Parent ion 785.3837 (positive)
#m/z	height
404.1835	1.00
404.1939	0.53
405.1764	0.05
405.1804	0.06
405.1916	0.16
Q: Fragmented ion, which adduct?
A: [2M+Na]+
Q: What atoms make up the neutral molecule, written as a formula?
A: C21H24FN5O
Q: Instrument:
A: Bruker timsTOF Pro 2
Q: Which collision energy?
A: 20 eV
Q: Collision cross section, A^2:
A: 286.4
